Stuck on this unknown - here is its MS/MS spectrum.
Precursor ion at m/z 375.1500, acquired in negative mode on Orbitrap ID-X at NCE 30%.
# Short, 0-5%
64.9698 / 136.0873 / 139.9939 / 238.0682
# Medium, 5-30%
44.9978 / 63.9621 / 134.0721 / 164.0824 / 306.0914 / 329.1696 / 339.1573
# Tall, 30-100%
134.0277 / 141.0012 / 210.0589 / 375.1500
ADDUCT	[M-H]-
NEUTRAL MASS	376.1569
FRAGMENTS	210.0589 C10H12NO2S-, 141.0012 C6H5O2S-, 134.0277 C4H8NO2S-
FORMULA	C18H24N4O3S
SMILES	Cn1cc(CCCNC(=O)c2cccc(S(=O)(=O)N3CCCC3)c2)cn1
